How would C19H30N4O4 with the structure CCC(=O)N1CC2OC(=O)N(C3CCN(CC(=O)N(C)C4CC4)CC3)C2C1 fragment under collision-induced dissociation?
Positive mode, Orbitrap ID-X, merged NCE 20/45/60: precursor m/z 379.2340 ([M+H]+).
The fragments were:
MZ	Rel. Int.	annotation
68.049	100	C4H6N+
237.124	89	C12H17N2O3+
379.234	52	C19H31N4O4+
280.166	44	C14H22N3O3+
44.049	40	C2H6N+
114.055	29	C5H8NO2+
137.107	15	C8H13N2+
96.081	13	C6H10N+
70.065	9	C4H8N+
124.075	8	C7H10NO+
120.081	3	C8H10N+
181.097	3	C9H13N2O2+
